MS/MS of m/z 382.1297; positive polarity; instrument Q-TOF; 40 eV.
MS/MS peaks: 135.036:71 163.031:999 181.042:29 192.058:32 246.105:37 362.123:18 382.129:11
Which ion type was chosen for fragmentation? [M+H]+
Computed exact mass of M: 381.1213
Q: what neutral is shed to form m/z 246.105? C4H3F3N2
Which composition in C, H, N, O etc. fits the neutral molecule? C17H15F4N5O
Ring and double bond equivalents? 11
Groups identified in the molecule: amide, pyridine, piperidine, imidazole, pyrazole, trifluoromethyl, aryl fluoride
Q: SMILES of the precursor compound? O=C(c1nc2ccccn2c1F)N1CCC(n2ccc(C(F)(F)F)n2)CC1
Molecule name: 1-{3-fluoroimidazo[1,2-a]pyridine-2-carbonyl}-4-[3-(trifluoromethyl)-1H-pyrazol-1-yl]piperidine
